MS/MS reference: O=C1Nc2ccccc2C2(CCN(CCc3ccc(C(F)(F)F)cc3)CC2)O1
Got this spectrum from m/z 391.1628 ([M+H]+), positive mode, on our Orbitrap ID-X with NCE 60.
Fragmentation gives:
Abundant | 153.0511 [C9H7F2+], 173.0574 [C9H8F3+]
Less abundant | 118.0651 [C8H8N+], 131.0730 [C9H9N+], 132.0809 [C9H10N+], 133.0449 [C9H6F+], 146.0965 [C10H12N+], 202.0841 [C10H11F3N+], 246.0360, 263.0624 [C13H9F2N2O2+]
Low abundance | 130.0653 [C9H8N+], 158.0967 [C11H12N+]
